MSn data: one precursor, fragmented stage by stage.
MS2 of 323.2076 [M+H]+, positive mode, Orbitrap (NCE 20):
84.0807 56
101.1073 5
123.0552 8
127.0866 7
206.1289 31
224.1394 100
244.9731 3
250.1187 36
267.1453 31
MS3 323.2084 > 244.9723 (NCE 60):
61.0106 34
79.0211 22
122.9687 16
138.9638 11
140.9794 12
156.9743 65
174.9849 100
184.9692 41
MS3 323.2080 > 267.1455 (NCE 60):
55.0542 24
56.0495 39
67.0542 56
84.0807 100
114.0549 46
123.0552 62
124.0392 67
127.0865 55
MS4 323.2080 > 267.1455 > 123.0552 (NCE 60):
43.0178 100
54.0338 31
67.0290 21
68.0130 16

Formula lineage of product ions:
C16H27N4O3+ -(C4H8)-> C12H19N4O3+ -(C6H12N2O2)-> C6H7N2O+
1. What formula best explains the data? C16H26N4O3
2. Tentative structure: Cc1cc(CC(=O)NC2CCN(C(=O)NC(C)(C)C)CC2)no1
